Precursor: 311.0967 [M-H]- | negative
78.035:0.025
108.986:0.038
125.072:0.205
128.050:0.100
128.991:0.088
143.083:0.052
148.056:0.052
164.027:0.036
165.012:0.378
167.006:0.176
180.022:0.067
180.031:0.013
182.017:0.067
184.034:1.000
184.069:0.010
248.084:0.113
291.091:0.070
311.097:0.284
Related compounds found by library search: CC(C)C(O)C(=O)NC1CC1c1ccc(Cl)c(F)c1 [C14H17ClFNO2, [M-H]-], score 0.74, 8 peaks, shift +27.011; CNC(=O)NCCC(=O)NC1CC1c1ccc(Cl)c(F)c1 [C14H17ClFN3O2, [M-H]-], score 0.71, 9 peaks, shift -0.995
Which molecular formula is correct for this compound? C15H18ClFN2O2
Functional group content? urea, benzene ring, aryl fluoride, aryl chloride
What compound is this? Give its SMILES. O=C(NC1CCOCC1)NC1CC1c1ccc(Cl)c(F)c1
Structure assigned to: 3-[(1R,2S)-2-(4-chloro-3-fluorophenyl)cyclopropyl]-1-(oxan-4-yl)urea
Which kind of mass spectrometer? Bruker timsTOF Pro 2
Collision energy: stepped 20/40/60 eV
CCS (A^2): 175.5
